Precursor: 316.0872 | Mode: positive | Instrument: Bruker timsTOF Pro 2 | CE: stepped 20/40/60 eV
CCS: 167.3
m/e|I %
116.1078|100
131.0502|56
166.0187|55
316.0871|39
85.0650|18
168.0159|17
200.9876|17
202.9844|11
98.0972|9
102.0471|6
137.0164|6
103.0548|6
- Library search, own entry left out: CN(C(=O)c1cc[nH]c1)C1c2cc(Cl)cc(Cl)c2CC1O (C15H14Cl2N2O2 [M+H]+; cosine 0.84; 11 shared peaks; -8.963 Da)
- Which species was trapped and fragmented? [M+H]+
- what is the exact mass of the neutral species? 315.0793
- Candidate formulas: C10H16ClF2N3O4 (+0.6 ppm), C12H20Cl2FNO3 (-1.6 ppm), C15H19Cl2NO2 (+2.0 ppm), C11H17N5O2S2 (-7.8 ppm), C18H15ClFNO (-8.6 ppm); 59 CHNOPSFCl formulas within 10 ppm
- Molecular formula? C15H19Cl2NO2
- Assign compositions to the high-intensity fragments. 200.9876 C9H7Cl2O+; 137.0164 C8H6Cl+; 131.0502 C9H7O+; 116.1078 C6H14NO+; 98.0972 C6H12N+; 85.0650 C5H9O+
- What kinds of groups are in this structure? alcohol; tertiary amine; benzene ring; aryl chloride
- Structure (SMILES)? CN(CC1CCCO1)C1c2cc(Cl)cc(Cl)c2CC1O
